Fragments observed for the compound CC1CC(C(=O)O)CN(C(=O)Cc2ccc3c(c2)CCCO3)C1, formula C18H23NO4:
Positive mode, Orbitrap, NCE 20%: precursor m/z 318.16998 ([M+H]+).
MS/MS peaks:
MAJOR (over 30%): 318.16998 [C18H24NO4+] 144.10183 [C7H14NO2+]
MODERATE (5 to 30%): 300.15959 [C18H22NO3+] 147.08050 [C10H11O+] 126.09126 [C7H12NO+] 272.16461 [C17H22NO2+] 98.09634 [C6H12N+]
